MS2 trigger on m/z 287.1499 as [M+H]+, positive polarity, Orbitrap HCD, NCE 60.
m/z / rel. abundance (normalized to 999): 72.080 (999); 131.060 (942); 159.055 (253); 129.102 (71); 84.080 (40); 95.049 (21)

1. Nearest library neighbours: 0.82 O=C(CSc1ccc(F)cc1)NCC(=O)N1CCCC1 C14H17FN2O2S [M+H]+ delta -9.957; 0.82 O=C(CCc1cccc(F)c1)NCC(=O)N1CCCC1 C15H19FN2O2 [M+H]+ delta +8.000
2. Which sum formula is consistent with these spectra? C15H18N4O2
3. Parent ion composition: C15H19N4O2+
4. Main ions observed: 159.055 C9H7N2O+, 131.060 C8H7N2+, 72.080 C4H10N+
5. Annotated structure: O=C(Cc1ccc2[nH]ncc2c1)NCC(=O)N1CCCC1
